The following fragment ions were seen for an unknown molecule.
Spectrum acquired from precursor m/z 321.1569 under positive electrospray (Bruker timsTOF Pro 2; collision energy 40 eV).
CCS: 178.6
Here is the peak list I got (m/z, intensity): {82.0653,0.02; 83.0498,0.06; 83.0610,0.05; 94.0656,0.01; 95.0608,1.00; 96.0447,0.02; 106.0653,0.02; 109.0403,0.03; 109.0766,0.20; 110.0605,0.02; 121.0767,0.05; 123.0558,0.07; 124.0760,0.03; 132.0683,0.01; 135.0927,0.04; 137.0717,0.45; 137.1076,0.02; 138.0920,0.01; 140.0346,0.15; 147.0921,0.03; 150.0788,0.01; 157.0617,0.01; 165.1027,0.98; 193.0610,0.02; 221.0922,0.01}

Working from [M+H]+: M = 321.1569 - 1.0073 = 320.1496 Da.
Formula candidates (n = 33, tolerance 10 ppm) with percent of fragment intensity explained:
C15H20N4O4 +3.6 ppm, 100%
C13H22F2N4OS +4.3 ppm, 100%
C9H21N8O3P +6.9 ppm, 100%
Tied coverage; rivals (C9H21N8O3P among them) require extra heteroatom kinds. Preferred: C15H20N4O4, +3.6 ppm, RDBE 8.
Given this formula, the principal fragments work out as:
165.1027 C9H13N2O+, loss of C6H8N2O3
140.0346 C6H6NO3+, loss of C9H15N3O
137.0717 C7H9N2O+, loss of C8H12N2O3
123.0558 C6H7N2O+, loss of C9H14N2O3
121.0767 C7H9N2+, loss of C8H12N2O4
109.0766 C6H9N2+, loss of C9H12N2O4
95.0608 C5H7N2+, loss of C10H14N2O4
83.0610 C4H7N2+, loss of C11H14N2O4
83.0498 C5H7O+, loss of C10H14N4O3
The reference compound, COCc1cc(C(=O)NC2CCCOC2c2cnn(C)c2)no1, has the formula C15H20N4O4.
